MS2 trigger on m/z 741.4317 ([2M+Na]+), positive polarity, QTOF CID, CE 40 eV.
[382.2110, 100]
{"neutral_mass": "359.2209", "formula": "C20H29N3O3", "precursor_ion": "C40H58N6NaO6+", "fragments": "382.2110 C20H29N3NaO3+"}
